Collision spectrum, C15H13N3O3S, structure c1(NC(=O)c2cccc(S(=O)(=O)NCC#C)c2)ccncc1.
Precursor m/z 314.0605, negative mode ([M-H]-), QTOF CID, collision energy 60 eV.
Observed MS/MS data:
strong (>30%): 93.046 195.055 196.064
medium (5-30%): 76.033 77.040 92.051 117.996 119.025 156.011 168.044 195.062 195.068
